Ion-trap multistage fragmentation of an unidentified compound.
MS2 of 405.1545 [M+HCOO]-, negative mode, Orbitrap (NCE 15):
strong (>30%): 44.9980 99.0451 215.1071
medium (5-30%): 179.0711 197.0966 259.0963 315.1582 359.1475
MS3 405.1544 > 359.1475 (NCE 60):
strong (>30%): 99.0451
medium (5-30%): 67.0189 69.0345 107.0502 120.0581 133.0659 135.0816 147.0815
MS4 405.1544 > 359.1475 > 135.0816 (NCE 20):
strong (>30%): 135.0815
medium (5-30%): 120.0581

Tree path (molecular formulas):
C21H25O8- -(CH2O2)-> C20H23O6-
1. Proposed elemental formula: C20H24O6
2. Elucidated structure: C12C(=C)C(=O)OC1CC(C)=CC(=O)C=C(C)C(OC(=O)C(C)=CC)C2O
